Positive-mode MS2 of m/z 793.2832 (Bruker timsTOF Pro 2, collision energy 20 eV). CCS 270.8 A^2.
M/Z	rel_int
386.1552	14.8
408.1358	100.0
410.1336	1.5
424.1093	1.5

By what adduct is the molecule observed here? [2M+Na]+. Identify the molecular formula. C20H23N3O3S. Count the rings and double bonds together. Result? 11.
